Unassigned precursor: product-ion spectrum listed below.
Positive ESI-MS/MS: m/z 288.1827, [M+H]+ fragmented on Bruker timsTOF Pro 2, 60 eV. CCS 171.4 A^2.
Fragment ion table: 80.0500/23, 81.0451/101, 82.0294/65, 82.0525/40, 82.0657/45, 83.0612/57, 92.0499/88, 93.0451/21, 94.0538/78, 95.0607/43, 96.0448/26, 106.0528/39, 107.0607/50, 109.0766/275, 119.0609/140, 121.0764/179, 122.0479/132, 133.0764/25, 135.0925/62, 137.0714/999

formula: C15H21N5O
smiles: CCc1nn(C)cc1C(=O)NCC1CCc2nccn2C1
